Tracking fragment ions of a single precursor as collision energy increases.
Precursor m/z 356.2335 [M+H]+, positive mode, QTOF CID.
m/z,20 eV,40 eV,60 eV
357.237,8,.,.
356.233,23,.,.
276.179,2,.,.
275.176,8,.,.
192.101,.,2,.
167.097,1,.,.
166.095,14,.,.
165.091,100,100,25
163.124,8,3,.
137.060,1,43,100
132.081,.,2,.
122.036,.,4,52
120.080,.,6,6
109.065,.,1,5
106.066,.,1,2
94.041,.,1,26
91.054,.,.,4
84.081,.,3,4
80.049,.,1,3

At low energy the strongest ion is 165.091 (C10H13O2+), but at high energy 137.060 (C8H9O2+) outgrows it.
1. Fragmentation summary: 165.091 C10H13O2+, 137.060 C8H9O2+
2. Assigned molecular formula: C21H29N3O2
3. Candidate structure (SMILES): c1(C2C(CNCc3ccc(OC)c(OCC)c3)CCN2C)cccnc1
